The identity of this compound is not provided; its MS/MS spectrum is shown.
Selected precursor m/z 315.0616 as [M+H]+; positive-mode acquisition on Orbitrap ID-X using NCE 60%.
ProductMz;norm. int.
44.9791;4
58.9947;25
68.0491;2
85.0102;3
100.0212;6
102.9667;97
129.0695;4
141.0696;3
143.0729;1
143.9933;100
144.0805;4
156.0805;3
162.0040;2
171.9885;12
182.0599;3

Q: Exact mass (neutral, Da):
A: 314.0548
Q: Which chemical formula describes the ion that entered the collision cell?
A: C16H15N2OS2+
Q: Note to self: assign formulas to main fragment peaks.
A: 171.9885 C6H6NOS2+, 156.0805 C11H10N+, 144.0805 C10H10N+, 143.9933 C5H6NS2+, 129.0695 C10H9+, 100.0212 C4H6NS+, 58.9947 C2H3S+, 44.9791 CHS+
Q: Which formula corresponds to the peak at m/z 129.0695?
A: C10H9+
Q: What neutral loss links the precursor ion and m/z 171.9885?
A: C10H9N
Q: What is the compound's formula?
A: C16H14N2OS2
Q: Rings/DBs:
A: 11
Q: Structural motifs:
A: amide, thioether, benzene ring, thiazole
Q: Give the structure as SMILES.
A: Cc1csc(SCC(=O)Nc2ccc3ccccc3c2)n1
Q: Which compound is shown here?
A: 2-[(4-methyl-1,3-thiazol-2-yl)sulfanyl]-N-(2-naphthyl)acetamide
